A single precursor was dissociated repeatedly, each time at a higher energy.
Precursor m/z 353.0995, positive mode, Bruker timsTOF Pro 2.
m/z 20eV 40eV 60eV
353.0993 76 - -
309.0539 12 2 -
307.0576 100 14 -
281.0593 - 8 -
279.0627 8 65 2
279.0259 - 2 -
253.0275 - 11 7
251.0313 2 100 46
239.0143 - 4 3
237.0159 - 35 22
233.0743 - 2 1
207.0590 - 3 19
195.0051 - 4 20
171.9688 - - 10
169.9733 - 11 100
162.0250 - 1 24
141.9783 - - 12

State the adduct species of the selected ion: [M+H]+. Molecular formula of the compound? C16H20N2O3S2. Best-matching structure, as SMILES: CCOC(=O)C(C)CCc1nc2sc3c(c2c(=O)[nH]1)CCCS3.
